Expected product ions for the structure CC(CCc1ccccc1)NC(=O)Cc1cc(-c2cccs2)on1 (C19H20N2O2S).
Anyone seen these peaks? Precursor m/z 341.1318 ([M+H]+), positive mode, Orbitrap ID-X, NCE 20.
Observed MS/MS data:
strong (>30%): 209.038 [C9H9N2O2S+] 341.131 [C19H21N2O2S+] 91.054 [C7H7+] 192.011 [C9H6NO2S+]
medium (5-30%): 133.101 [C10H13+] 191.027 [C9H7N2OS+] 150.128 [C10H16N+]
weak (<5%): 182.027
